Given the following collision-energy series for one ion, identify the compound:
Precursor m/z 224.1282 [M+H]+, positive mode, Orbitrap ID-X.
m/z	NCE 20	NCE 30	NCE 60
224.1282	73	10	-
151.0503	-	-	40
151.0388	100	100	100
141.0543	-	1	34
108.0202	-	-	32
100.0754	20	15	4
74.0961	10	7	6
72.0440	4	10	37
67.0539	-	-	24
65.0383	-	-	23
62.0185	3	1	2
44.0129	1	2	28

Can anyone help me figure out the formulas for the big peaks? 151.0388 C8H7O3+, 108.0202 C6H4O2+, 100.0754 C5H10NO+, 74.0961 C4H12N+, 72.0440 C3H6NO+, 67.0539 C5H7+, 65.0383 C5H5+. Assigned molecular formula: C12H17NO3. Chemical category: Benzenoids > Phenols > Methoxyphenols. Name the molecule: Ethamivan. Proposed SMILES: CCN(CC)C(=O)c1ccc(O)c(OC)c1.
